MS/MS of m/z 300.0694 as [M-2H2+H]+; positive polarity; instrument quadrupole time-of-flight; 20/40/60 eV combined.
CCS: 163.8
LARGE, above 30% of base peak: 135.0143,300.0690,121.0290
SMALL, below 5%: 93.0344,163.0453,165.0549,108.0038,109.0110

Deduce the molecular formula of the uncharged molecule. C16H17NO3S. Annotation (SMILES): O=C(O)c1ccccc1OCCN1CCc2sccc2C1.
